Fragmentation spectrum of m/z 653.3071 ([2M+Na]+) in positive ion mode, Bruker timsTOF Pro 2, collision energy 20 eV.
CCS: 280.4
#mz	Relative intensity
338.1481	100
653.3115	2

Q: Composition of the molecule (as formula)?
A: C17H21N3O3
Q: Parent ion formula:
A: C34H42N6NaO6+
